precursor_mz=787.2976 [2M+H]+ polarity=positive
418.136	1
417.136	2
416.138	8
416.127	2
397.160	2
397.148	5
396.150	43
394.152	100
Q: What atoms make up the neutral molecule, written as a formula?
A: C19H24ClN3O4
Q: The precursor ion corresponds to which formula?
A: C38H49Cl2N6O8+
Q: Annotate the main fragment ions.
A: 394.152 C19H25ClN3O4+
Q: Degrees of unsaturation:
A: 9
Q: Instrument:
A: Bruker timsTOF Pro 2
Q: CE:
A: 20 eV
Q: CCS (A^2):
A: 274.8
